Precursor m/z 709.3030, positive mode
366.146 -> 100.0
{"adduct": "[2M+Na]+", "neutral_mass": "343.1566", "formula": "C15H25N3O4S", "instrument": "Bruker timsTOF Pro 2", "collision_energy": "20 eV", "ccs": "262.3"}
